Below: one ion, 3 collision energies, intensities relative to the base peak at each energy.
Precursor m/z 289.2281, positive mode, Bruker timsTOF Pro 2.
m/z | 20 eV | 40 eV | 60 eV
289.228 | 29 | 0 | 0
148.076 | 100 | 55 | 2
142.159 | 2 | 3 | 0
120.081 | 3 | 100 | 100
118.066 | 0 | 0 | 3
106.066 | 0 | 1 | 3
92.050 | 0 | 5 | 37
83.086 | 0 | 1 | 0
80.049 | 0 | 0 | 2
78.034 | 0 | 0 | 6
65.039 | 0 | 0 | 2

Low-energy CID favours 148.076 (C9H10NO+), whereas high-energy CID favours 120.081 (C8H10N+).
1. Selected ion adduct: [M+H]+
2. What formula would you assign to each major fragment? 148.076 C9H10NO+, 120.081 C8H10N+, 92.050 C6H6N+
3. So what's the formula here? C18H28N2O
4. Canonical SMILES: CCC(C)(C)C1CCCN1C(=O)CCCc1ccccn1
5. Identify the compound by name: 1-[2-(2-methylbutan-2-yl)pyrrolidin-1-yl]-4-(pyridin-2-yl)butan-1-one
